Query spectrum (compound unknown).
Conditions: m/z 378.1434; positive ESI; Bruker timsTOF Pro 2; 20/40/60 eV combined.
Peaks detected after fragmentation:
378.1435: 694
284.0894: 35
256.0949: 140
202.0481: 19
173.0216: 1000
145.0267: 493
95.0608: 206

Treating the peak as [M+H]+ leaves a neutral of 378.1434 - 1.0073 = 377.1361 Da.
Taking C19H18F3N3O2 from the 104 candidates at 10 ppm (+2.7 ppm error, RDBE 11).
Assign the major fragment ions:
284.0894 C14H13F3NO2+, loss of C5H6N2
256.0949 C13H13F3NO+, loss of C6H6N2O
173.0216 C8H4F3O+, loss of C11H15N3O
145.0267 C7H4F3+, loss of C12H15N3O2
95.0608 C5H7N2+, loss of C14H12F3NO2
Identified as C1CN(C(=O)c2ccc(C(F)(F)F)cc2)CCC1C(=O)Nc1cccnc1 (molecular formula C19H18F3N3O2).
